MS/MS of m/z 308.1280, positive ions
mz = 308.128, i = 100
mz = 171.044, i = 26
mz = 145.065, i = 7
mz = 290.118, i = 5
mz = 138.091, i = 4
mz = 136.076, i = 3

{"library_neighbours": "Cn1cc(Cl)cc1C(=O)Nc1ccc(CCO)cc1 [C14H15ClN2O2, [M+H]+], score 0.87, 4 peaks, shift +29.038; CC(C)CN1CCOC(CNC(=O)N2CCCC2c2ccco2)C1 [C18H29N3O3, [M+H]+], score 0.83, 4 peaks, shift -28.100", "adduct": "[M+H]+", "formula": "C19H17NO3", "fragments": "290.118 C19H16NO2+, 171.044 C11H7O2+, 145.065 C10H9O+, 138.091 C8H12NO+", "neutral_losses": "H2O (water) to 290.118", "groups": "amide; phenol; benzene ring", "smiles": "CCOc1ccc(NC(=O)c2cc3ccccc3cc2O)cc1", "instrument": "Orbitrap ID-X", "collision_energy": "20% (normalized)"}
